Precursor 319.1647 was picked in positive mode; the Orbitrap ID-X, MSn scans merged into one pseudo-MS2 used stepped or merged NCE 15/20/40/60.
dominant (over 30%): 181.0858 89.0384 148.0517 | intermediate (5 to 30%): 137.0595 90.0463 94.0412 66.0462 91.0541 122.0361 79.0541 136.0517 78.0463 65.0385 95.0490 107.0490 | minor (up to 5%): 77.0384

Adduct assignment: [M+H]+
Monoisotopic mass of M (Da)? 318.1580
What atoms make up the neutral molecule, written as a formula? C17H22N2O4
Fragment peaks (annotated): 181.0858 C10H13O3+, 148.0517 C9H8O2+, 137.0595 C8H9O2+, 90.0463 C7H6+, 89.0384 C7H5+
Assigned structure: O(CCNCc1cc(OC)c(OC)c(OC)c1)c1ccccn1
Name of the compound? 2-(2-pyridinyloxy)-N-(3,4,5-trimethoxybenzyl)ethanamine
